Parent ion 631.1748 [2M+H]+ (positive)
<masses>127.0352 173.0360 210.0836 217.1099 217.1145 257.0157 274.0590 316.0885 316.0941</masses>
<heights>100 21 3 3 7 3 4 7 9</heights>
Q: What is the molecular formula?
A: C13H15F2N3O2S
Q: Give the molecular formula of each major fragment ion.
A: 127.0352 C7H5F2+
Q: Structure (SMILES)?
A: CC(C)n1cnc(S(=O)(=O)NCc2cc(F)ccc2F)c1
Q: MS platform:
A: Bruker timsTOF Pro 2
Q: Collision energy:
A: 60 eV
